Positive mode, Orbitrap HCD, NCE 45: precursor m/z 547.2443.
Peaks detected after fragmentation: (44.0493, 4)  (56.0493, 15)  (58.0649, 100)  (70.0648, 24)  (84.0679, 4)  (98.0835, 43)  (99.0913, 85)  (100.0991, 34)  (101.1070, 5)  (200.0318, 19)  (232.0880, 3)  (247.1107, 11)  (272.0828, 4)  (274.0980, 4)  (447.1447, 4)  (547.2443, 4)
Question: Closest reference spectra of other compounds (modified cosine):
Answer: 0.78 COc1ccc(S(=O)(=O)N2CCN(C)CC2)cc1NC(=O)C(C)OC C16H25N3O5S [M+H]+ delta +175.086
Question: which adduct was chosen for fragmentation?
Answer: [M+H]+
Question: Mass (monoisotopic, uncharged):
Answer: 546.2355
Question: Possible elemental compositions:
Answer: C37H32F2O2 (0.0 ppm), C24H48ClO5PS2 (+0.2 ppm), C25H40Cl2N4O5 (-1.0 ppm), C30H29F3N6O (+2.8 ppm); 204 CHNOPSFCl formulas within 5 ppm
Question: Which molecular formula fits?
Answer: C30H29F3N6O
Question: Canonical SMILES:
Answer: C(c1cc(NC(=O)c2ccc(CC)c(C#Cc3cnc4ccnn4c3)c2)cc(C(F)(F)F)c1)N1CCN(C)CC1
